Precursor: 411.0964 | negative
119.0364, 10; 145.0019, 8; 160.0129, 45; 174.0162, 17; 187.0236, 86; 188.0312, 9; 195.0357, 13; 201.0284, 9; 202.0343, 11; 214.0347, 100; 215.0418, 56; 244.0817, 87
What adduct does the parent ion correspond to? [M-H]-. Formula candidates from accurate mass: C20H12N8O3 (+1.1 ppm), C17H16ClF3N6O (+2.6 ppm), C18H21ClF4O4 (-6.7 ppm), C14H25N2O8PS (-7.9 ppm), C16H16N10S2 (+8.7 ppm); 246 CHNOPSFCl formulas within 10 ppm. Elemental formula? C17H16ClF3N6O. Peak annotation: 244.0817 C9H9F3N5-; 214.0347 C7H3F3N5-; 202.0343 C6H3F3N5-; 187.0236 C6H2F3N4-; 119.0364 C5H3N4-. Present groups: amide, benzene ring, pyrimidine, trifluoromethyl, aryl chloride. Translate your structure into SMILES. c1cc(Cl)ccc1NC(=O)CN(CCC)c1cc(C(F)(F)F)nc2ncnn12. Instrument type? Bruker timsTOF Pro 2. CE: 60 eV. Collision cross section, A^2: 184.0.
